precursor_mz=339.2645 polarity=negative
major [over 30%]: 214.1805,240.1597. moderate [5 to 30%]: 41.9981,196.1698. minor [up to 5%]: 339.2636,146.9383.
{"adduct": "[M-H]-", "formula": "C19H36N2O3", "precursor_ion": "C19H35N2O3-", "name": "CUDA", "smiles": "C(=O)(O)CCCCCCCCCCCNC(=O)NC1CCCCC1", "instrument": "Orbitrap ID-X", "collision_energy": "NCE 30%"}
